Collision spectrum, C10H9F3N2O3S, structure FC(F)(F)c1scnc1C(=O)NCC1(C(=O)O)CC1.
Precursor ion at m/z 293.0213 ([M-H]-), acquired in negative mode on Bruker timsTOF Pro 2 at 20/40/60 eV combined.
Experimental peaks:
# Intense
140.0353 / 151.9786 / 293.0209
# Moderate
81.9750 / 124.9682 / 194.9841
# Faint
87.9998
